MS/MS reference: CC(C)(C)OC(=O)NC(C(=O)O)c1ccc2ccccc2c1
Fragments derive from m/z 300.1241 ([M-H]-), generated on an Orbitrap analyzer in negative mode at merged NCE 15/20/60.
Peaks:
182.060 (100)[C12H8NO-]  256.133 (93)[C16H18NO2-]  154.066 (26)[C11H8N-]  152.051 (21)[C11H6N-]  57.034 (13)[C3H5O-]  214.050 (12)[C12H8NO3-]  288.123 (11)[C16H18NO4-]  41.998 (9)[CNO-]  168.044 (8)[C11H6NO-]  156.081 (7)[C11H10N-]  73.066 (7)[C4H9O-]  170.060 (3)[C11H8NO-]
